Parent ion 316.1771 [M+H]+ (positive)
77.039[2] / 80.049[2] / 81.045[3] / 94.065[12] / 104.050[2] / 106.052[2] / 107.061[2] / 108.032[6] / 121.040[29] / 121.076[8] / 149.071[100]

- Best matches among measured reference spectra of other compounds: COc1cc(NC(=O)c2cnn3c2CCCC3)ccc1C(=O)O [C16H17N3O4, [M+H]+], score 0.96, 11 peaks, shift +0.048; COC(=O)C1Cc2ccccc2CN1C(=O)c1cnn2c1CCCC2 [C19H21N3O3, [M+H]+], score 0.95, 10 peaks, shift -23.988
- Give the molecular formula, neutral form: C16H21N5O2
- Assigned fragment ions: 149.071 C8H9N2O+; 121.040 C6H5N2O+; 94.065 C6H8N+
- Loss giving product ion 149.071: C8H13N3O
- Enter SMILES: Cc1noc(C2CCN(C(=O)c3cnn4c3CCCC4)CC2)n1
- Instrument: Bruker timsTOF Pro 2
- CE: 60 eV
- CCS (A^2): 178.3
